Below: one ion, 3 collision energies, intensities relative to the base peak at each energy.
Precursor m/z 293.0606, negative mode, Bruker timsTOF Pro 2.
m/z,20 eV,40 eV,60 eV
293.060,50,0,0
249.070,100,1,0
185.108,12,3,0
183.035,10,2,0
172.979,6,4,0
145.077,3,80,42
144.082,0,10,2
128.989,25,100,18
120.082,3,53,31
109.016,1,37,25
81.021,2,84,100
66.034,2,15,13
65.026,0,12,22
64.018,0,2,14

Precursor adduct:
[M-H]-
Formula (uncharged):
C13H14N2O4S
Best-matching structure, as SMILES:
[nH]1cc(S(=O)(=O)Nc2cccc(C)c2C)cc1C(=O)O
